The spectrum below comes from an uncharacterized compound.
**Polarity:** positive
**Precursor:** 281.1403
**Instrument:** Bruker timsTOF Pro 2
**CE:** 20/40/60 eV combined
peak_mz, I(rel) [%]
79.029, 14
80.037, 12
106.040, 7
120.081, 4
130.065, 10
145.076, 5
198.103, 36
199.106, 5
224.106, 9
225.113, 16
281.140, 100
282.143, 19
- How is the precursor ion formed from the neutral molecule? [M+H]+
- Formula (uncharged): C16H16N4O
- Structure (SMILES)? c1ccnc2nc(-c3ccc(C)cc3)c(NC(=O)CC)n12
